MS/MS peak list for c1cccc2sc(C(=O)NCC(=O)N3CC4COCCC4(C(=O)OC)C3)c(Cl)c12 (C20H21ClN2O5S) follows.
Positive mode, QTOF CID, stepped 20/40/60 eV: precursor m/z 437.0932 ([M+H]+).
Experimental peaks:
(437.094,7%)
(251.988,9%)
(223.993,4%)
(194.967,73%)
(186.113,100%)
(166.972,9%)
(154.087,4%)
(126.092,25%)
(97.066,3%)
CCS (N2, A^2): 205.5
